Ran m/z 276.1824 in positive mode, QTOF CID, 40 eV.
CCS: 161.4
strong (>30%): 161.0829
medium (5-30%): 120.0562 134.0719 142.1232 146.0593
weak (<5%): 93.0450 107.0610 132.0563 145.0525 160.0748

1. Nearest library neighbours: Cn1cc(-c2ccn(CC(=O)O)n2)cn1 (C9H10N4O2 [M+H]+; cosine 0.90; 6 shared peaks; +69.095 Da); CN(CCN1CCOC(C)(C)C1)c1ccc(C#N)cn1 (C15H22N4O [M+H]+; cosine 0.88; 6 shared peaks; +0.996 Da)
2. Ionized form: [M+H]+
3. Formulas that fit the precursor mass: C14H21N5O (+1.9 ppm), C14H29NS2 (+3.6 ppm), C12H26N3O2P (-4.1 ppm), C13H26ClN3O (-4.8 ppm); 7 CHNOPSFCl formulas within 10 ppm
4. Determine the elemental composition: C14H21N5O
5. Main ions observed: 161.0829 C8H9N4+; 142.1232 C8H16NO+; 134.0719 C7H8N3+; 120.0562 C6H6N3+; 93.0450 C5H5N2+
6. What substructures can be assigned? tertiary amine; nitrile; morpholine
7. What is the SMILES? CN(CCN1CCOC(C)(C)C1)c1nccnc1C#N
